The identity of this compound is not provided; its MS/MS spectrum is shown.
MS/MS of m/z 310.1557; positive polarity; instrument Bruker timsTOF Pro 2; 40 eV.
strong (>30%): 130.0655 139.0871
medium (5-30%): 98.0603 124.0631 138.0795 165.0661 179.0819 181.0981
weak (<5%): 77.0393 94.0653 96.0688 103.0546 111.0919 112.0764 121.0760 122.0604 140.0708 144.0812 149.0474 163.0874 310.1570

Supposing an [M+H]+ ion, M works out to 310.1557 - 1.0073 = 309.1484 Da.
26 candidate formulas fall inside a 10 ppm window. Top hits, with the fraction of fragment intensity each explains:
C15H20FN3O3 -1.4 ppm, 100%
C18H19N3O2 +2.3 ppm, 100%
C8H17F2N9O2 +3.5 ppm, 93%
C8H20FN9OS -3.7 ppm, 98%
C15H23N3O2S -8.7 ppm, 100%
Tied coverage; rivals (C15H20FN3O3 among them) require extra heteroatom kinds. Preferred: C18H19N3O2, +2.3 ppm, RDBE 11.
Observed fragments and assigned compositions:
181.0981 C9H13N2O2+, loss of C9H7N
179.0819 C9H11N2O2+, loss of C9H9N
165.0661 C8H9N2O2+, loss of C10H11N
163.0874 C9H11N2O+, loss of C9H9NO
139.0871 C7H11N2O+, loss of C11H9NO
138.0795 C7H10N2O+, loss of C11H10NO
130.0655 C9H8N+, loss of C9H12N2O2; indolylmethyl (quinolinium)
124.0631 C6H8N2O+, loss of C12H12NO
122.0604 C7H8NO+, loss of C11H12N2O
All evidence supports C18H19N3O2 with the connectivity Cc1cc(=O)n(C)cc1NC(=O)CCc1c[nH]c2ccccc12.
